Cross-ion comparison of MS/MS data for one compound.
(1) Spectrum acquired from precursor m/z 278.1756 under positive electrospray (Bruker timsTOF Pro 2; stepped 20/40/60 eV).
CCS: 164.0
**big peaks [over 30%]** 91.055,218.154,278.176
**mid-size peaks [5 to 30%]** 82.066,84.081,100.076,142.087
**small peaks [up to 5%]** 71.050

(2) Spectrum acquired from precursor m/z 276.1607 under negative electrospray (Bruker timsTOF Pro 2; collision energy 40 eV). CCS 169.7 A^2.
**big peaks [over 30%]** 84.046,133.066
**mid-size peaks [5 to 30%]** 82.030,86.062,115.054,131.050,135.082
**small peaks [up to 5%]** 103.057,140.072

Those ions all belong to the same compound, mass 277.1683 from 278.1756 as [M+H]+, 277.1680 from 276.1607 as [M-H]-.
FORMULA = C16H23NO3
FRAGMENTS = from the [M+H]+ precursor, 218.154 C14H20NO+, 142.087 C7H12NO2+, 91.055 C7H7+, 84.081 C5H10N+, 82.066 C5H8N+
SMILES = c1(CCCOC2CCN(CCC(=O)O)C2)ccccc1
